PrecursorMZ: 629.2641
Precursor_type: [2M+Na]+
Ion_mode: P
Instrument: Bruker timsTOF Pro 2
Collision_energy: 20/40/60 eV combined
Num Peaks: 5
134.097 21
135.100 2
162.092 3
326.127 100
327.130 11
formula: C19H17N3O
fragments: 326.127 C19H17N3NaO+, 134.097 C9H12N+
smiles: CN(CCn1cc(C#N)c(=O)c2ccccc21)c1ccccc1
name: 1-{2-[methyl(phenyl)amino]ethyl}-4-oxo-1,4-dihydroquinoline-3-carbonitrile
